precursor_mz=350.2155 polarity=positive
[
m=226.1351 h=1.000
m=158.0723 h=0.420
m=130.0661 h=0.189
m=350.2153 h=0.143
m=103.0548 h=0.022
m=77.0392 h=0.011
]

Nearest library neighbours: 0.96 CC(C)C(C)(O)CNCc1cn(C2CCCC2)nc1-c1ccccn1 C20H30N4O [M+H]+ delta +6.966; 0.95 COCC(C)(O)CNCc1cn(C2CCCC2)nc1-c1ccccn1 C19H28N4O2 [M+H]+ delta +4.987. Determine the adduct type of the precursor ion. [M+H]+. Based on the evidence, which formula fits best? C18H25F2N5. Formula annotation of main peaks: 226.1351 C14H16N3+; 158.0723 C9H8N3+; 130.0661 C9H8N+. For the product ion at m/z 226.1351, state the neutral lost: C4H10F2N2. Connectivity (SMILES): NCCC(NCc1cn(C2CCCC2)nc1-c1ccccn1)C(F)F. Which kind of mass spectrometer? Bruker timsTOF Pro 2. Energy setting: stepped 20/40/60 eV. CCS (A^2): 187.8.
